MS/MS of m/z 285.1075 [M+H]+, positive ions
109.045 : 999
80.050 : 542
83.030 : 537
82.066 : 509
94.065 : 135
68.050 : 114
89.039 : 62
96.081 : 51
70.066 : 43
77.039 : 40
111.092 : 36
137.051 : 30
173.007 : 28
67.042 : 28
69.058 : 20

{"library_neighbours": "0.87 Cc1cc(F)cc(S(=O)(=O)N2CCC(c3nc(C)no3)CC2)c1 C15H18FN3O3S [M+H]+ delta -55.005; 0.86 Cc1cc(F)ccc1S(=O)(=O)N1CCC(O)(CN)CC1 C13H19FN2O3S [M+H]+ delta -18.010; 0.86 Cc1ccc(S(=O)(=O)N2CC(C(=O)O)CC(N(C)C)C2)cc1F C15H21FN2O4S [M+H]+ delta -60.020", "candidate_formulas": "C15H21ClOS (+0.2 ppm), C13H17FN2O2S (+2.6 ppm), C12H22ClFO2S (-3.8 ppm), C10H16ClF3N4 (-4.7 ppm); 30 CHNOPSFCl formulas within 10 ppm", "formula": "C13H17FN2O2S", "fragments": "109.045 C7H6F+, 94.065 C6H8N+, 82.066 C5H8N+, 80.050 C5H6N+, 68.050 C4H6N+", "diagnostic_ions": "109.045 = fluorobenzyl, 70.066 = pyrrolinium (proline/pyrrolidine immonium)", "smiles": "c1(C)cccc(F)c1S(=O)(=O)N1CCC2CNCC21", "instrument": "Bruker timsTOF Pro 2", "collision_energy": "60 eV", "ccs": "161.5"}
